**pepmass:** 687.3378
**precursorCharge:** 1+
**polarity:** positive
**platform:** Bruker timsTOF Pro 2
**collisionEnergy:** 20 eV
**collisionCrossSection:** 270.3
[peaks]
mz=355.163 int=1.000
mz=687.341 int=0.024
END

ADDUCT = [2M+Na]+
NEUTRAL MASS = 332.1736
FORMULA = C18H24N2O4
